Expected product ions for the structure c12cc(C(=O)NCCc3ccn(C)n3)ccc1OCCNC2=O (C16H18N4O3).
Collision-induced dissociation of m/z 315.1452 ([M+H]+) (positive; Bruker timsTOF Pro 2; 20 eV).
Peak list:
(190.051 999) C10H8NO3+; (315.146 787) C16H19N4O3+; (109.077 203) C6H9N2+; (297.135 74) C16H17N4O2+
Ion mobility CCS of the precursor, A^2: 177.4
